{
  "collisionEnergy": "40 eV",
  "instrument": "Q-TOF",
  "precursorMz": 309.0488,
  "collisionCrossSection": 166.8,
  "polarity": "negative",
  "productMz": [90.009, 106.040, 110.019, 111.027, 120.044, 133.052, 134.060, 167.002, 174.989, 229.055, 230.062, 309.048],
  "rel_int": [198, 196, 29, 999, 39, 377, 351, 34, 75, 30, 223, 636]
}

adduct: [M-H]-
neutral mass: 310.0558
candidate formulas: C12H14N4O2S2 (+0.8 ppm), C10H15ClN2O7 (-2.3 ppm), C11H16ClF5S (-6.7 ppm); 77 CHNOPSFCl formulas within 10 ppm
formula: C12H14N4O2S2
precursor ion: C12H13N4O2S2-
rdbe: 8
smiles: s1c(S(=O)(=O)Nc2c(C#N)c(C)nn2C)cc(C)c1C
